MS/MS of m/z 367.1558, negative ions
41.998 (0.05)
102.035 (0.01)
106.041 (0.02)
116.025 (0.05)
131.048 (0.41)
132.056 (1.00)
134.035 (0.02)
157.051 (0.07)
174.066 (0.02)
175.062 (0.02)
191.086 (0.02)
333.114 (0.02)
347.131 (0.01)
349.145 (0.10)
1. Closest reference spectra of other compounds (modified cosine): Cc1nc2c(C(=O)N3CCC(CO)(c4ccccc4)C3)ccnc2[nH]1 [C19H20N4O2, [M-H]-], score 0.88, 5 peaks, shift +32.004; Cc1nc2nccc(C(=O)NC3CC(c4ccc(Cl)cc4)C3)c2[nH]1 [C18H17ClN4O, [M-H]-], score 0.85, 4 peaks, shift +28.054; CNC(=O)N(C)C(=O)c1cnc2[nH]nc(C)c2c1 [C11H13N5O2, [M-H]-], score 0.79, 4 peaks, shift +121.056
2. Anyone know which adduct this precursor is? [M-H]-
3. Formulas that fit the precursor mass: C23H20N4O (-1.7 ppm), C12H25FN6O4S (-3.1 ppm), C20H29FOS2 (-3.6 ppm), C10H24F4N6O2S (+3.6 ppm), C16H26F2O7 (-4.3 ppm); 35 CHNOPSFCl formulas within 5 ppm
4. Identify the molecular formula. C23H20N4O
5. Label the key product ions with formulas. 349.145 C23H17N4-, 157.051 C8H5N4-, 132.056 C7H6N3-, 131.048 C7H5N3-, 41.998 CNO-
6. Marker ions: 41.998 = cyanate
7. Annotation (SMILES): Cc1nc2nccc(C(=O)N3CCc4ccccc4C3c3ccccc3)c2[nH]1
8. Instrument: Orbitrap ID-X
9. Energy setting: 60% (normalized)
